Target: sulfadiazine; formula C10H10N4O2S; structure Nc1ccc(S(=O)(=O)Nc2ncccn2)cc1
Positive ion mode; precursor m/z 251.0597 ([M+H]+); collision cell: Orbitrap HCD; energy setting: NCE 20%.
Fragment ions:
x = 156.011, abundance = 100, annotation = C6H6NO2S+
x = 251.060, abundance = 35, annotation = C10H11N4O2S+
x = 108.044, abundance = 16
x = 96.056, abundance = 16, annotation = C4H6N3+
x = 94.065, abundance = 11, annotation = C6H8N+
x = 92.049, abundance = 9, annotation = C6H6N+
x = 174.022, abundance = 8
x = 185.082, abundance = 3
